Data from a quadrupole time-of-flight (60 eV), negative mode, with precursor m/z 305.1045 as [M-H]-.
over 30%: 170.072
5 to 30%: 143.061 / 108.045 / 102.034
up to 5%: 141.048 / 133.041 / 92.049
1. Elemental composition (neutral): C17H14N4O2
2. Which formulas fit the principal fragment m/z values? 170.072 C10H8N3-; 108.045 C6H6NO-
3. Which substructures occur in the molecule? amide; pyridine
4. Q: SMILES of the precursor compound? Cc1cc(=O)c(C(=O)Nc2ccc(-c3ccccn3)cn2)c[nH]1
5. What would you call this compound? N-{[2,3'-bipyridin]-6'-yl}-6-methyl-4-oxo-1,4-dihydropyridine-3-carboxamide
